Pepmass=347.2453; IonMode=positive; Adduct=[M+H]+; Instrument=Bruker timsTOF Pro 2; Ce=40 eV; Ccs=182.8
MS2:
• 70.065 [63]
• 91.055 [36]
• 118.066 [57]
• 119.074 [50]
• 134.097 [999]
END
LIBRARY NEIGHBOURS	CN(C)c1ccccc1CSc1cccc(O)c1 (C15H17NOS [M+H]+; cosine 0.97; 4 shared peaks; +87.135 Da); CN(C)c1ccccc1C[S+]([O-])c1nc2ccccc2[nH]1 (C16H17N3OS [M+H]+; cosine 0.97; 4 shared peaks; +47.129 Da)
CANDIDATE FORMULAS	C19H30N4O2 (+3.3 ppm), C9H28F2N10O2 (+4.5 ppm), C19H38OS2 (+4.7 ppm), C14H30F4N4O (+7.1 ppm), C12H27FN10O (+7.8 ppm); 15 CHNOPSFCl formulas within 10 ppm
FORMULA	C19H30N4O2
DIAGNOSTIC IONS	91.055 = benzyl/tropylium; 70.065 = pyrrolinium (proline/pyrrolidine immonium)
NAME	(2S)-N2-{[2-(dimethylamino)phenyl]methyl}-N2-methyl-N1-(propan-2-yl)pyrrolidine-1,2-dicarboxamide
SMILES	CC(C)NC(=O)N1CCCC1C(=O)N(C)Cc1ccccc1N(C)C
